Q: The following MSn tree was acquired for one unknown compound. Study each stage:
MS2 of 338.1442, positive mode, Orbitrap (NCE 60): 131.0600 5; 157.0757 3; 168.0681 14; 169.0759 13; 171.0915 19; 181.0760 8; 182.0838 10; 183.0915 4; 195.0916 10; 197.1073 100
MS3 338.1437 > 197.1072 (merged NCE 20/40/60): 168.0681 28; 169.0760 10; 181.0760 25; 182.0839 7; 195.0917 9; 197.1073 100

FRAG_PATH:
C18H20N5S+ -(C5H7N3S)-> C13H13N2+
- Ion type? [M+H]+
- Which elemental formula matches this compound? C18H19N5S
- SMILES: c1cnc2nc(C3CCN(c4nnc(C5CC5)s4)CC3)ccc2c1
